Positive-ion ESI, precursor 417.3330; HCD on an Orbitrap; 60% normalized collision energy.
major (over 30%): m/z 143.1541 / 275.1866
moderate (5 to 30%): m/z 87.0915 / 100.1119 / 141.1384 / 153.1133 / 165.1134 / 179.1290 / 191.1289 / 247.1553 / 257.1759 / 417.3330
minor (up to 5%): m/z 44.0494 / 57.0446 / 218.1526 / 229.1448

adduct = [M+H]+
formula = C23H40N6O
smiles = CCCCN1CCN(C(=O)CCC2CCN(c3cc(NCCC)ncn3)CC2)CC1
name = 1-(4-BUTYLPIPERAZIN-1-YL)-3-{1-[6-(PROPYLAMINO)PYRIMIDIN-4-YL]PIPERIDIN-4-YL}PROPAN-1-ONE
